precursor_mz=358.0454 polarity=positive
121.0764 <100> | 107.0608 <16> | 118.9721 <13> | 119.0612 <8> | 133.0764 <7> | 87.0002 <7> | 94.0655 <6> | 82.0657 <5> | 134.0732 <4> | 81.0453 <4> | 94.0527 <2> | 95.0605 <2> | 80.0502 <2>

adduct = [M+H]+
candidate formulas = C9H13F2N5O4S2 (+1.2 ppm), C18H13FNO2PS (-2.1 ppm), C14H16ClN3O2S2 (+2.5 ppm), C12H18ClFNO4PS (+4.1 ppm), C9H14ClFN5O5P (-6.7 ppm); 135 CHNOPSFCl formulas within 10 ppm
formula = C14H16ClN3O2S2
precursor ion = C14H17ClN3O2S2+
rdbe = 8
groups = sulfonamide, piperidine, thiophene, pyrimidine, aryl chloride
name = 4-{1-[(5-chloro-4-methylthiophen-2-yl)sulfonyl]piperidin-4-yl}pyrimidine
smiles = Cc1cc(S(=O)(=O)N2CCC(c3ccncn3)CC2)sc1Cl
instrument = Bruker timsTOF Pro 2
collision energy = 60 eV
ccs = 178.4
